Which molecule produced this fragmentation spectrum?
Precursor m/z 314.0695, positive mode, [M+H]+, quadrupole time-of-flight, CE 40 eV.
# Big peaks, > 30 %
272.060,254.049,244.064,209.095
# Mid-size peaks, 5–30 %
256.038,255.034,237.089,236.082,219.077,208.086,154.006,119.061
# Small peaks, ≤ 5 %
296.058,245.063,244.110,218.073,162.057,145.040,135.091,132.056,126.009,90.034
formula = C16H12ClN3O2
smiles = c1cccc2nc(O)c(-c3ccc(Cl)cc3NC(C)=O)nc12
